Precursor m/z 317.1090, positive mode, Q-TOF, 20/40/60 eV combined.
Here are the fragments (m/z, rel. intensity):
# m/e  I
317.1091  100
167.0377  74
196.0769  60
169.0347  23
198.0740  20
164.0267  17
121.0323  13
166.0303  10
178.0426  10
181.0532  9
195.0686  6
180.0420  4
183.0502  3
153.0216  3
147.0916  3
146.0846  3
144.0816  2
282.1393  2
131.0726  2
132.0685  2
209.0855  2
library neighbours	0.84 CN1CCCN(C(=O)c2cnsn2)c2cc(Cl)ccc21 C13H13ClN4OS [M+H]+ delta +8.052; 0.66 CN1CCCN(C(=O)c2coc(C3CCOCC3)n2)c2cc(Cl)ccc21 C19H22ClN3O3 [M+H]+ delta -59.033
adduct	[M+H]+
formula	C14H21ClN2O2S
smiles	CN1CCCN(CCCS(C)(=O)=O)c2cc(Cl)ccc21
